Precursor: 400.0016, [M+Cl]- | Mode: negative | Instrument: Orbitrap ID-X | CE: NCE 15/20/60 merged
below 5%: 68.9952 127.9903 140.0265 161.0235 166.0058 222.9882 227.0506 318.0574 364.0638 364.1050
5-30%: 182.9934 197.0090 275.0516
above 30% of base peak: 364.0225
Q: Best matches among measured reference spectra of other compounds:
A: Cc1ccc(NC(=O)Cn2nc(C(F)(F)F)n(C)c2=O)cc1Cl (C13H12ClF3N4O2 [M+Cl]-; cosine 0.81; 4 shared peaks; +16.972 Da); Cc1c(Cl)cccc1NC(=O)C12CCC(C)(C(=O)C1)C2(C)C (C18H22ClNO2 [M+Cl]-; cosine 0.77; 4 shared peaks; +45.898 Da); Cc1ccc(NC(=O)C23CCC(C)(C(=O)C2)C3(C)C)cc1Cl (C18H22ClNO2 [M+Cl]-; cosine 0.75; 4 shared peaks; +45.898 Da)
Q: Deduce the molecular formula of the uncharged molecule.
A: C14H12Cl2F3N3O
Q: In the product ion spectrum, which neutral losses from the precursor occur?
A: ClH (hydrogen chloride) to 364.0225
Q: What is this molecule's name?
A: N-(2-chloro-3-methylphenyl)-2-[4-chloro-5-methyl-3-(trifluoromethyl)-1H-pyrazol-1-yl]acetamide
Q: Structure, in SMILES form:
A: Cc1cccc(NC(=O)Cn2nc(C(F)(F)F)c(Cl)c2C)c1Cl
